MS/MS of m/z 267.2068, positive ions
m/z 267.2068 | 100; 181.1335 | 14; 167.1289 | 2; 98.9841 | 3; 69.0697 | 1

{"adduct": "[M+H]+", "formula": "C15H26N2O2", "precursor_ion": "C15H27N2O2+", "fragments": "181.1335 C10H17N2O+", "smiles": "CC(C)C1COC(C(C)(C)C2=NC(C(C)C)CO2)=N1", "instrument": "Orbitrap ID-X", "collision_energy": "NCE 20"}
